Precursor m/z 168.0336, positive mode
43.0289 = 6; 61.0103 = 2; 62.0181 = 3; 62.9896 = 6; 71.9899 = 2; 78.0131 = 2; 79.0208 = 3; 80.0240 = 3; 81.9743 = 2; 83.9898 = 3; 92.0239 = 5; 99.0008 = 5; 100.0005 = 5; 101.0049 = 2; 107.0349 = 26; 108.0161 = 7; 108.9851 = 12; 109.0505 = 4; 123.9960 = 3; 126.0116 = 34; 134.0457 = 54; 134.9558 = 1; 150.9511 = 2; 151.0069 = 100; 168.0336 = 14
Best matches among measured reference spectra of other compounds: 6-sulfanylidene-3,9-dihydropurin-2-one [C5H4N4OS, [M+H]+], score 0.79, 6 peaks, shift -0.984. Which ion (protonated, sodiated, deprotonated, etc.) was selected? [M+H]+. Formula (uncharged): C5H5N5S. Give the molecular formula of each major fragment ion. 151.0069 C5H3N4S+, 134.0457 C5H4N5+. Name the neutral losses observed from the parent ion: H3N (ammonia) to 151.0069; H2S (hydrogen sulfide) to 134.0457. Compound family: Organoheterocyclic compounds > Imidazopyrimidines > Purines and purine derivatives. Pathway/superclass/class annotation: Alkaloids / Pseudoalkaloids / Purine alkaloids. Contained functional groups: thiol, imidazole, pyrimidine. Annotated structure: Nc1nc(S)c2[nH]cnc2n1. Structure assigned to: 6-Thioguanine. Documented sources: Paris polyphylla. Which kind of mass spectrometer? Orbitrap ID-X. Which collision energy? NCE 45.
